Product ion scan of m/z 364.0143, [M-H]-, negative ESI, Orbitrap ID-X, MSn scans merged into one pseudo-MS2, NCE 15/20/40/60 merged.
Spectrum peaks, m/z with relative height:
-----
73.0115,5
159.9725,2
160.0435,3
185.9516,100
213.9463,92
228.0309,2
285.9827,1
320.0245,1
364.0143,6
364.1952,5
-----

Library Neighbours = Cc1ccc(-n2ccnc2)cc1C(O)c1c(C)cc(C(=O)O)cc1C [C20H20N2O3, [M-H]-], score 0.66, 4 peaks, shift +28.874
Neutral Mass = 365.0222
Formula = C17H13Cl2NO4
Smiles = COc1ccc(C(=O)CC2(O)C(=O)Nc3c(Cl)ccc(Cl)c32)cc1
Name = YK-4-279
